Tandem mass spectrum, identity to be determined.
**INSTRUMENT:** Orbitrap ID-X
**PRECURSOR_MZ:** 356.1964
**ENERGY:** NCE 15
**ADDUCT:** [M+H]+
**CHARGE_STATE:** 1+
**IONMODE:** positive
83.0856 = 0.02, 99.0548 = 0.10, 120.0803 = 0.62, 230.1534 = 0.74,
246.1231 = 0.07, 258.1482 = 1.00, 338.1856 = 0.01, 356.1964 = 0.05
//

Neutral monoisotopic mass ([M+H]+): 356.1964 - 1.0073 = 355.1891 Da
Within 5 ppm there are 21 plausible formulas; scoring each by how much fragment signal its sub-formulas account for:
C10H23F2N9O3 -0.2 ppm, 76%
C15H26ClN7O +1.1 ppm, 100%
C20H25N3O3 -1.3 ppm, 100%
C14H26N7O2P +1.6 ppm, 100%
C13H22FN9O2 +3.0 ppm, 100%
Tied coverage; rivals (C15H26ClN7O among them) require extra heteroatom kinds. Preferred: C20H25N3O3, -1.3 ppm, RDBE 10.
Sub-formulas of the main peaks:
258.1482 C16H20NO2+, loss of C4H6N2O
246.1231 C13H16N3O2+, loss of C7H10O
230.1534 C15H20NO+, loss of C5H6N2O2
120.0803 C8H10N+, loss of C12H16N2O3; phenylalanine immonium
99.0548 C4H7N2O+, loss of C16H19NO2
Which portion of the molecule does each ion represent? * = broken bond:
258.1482 *C(=O)C(Cc1ccccc1)NC(=O)C1CCCCC1
246.1231 *NC(Cc1ccccc1)C(=O)Nc1cc(C)on1
230.1534 *C(Cc1ccccc1)NC(=O)C1CCCCC1
120.0803 *NC(*)Cc1ccccc1
The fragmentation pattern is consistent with c1(NC(=O)C(Cc2ccccc2)NC(=O)C2CCCCC2)cc(C)on1, formula C20H25N3O3.
